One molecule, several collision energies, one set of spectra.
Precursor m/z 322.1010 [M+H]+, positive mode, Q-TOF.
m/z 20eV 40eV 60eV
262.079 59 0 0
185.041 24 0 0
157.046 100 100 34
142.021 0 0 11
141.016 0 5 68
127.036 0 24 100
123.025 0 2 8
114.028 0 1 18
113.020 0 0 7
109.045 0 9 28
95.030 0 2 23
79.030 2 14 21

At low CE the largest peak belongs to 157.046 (C8H7F2O+); by high CE, 127.036 (C7H5F2+) is largest.
fragments: 262.079 C13H10F2N3O+; 185.041 C9H7F2O2+; 157.046 C8H7F2O+; 141.016 C7H3F2O+; 127.036 C7H5F2+; 109.045 C7H6F+
formula: C15H13F2N3O3
smiles: COC(=O)C(c1cc(F)ccc1F)N(C)C(=O)c1cnccn1
